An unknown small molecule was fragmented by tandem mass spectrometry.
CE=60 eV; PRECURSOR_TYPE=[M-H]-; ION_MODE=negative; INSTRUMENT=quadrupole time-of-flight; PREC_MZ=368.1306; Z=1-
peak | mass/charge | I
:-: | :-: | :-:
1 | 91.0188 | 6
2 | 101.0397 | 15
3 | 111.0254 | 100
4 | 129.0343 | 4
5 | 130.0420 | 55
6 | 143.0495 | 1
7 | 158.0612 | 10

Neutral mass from [M-H]-: 368.1306 + 1.0073 = 369.1379 Da.
Formula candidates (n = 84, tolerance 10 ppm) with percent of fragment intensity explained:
C21H20FNO4 +0.7 ppm, 100%
C22H16FN5 -3.0 ppm, 100%
C24H19NO3 +3.7 ppm, 100%
Explained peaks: C21H20FNO4 ties C22H16FN5. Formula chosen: C21H20FNO4 (+0.7 ppm, RDBE 12).
Identify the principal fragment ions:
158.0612 C10H8NO-, loss of C11H11FO3
130.0420 C9H6O-, loss of C12H13FNO3
111.0254 C6H4FO-, loss of C15H15NO3
101.0397 C8H5-, loss of C13H14FNO4
91.0188 C6H3O-, loss of C15H16FNO3
Substructure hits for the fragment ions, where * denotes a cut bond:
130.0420 *Cc1ccc2oc(*)cc2c1
111.0254 *Oc1ccc(F)cc1
91.0188 *Oc1ccc(*)cc1
It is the C21H20FNO4 compound drawn as O=C(O)c1cc2cc(CN3CCC(Oc4ccc(F)cc4)CC3)ccc2o1.
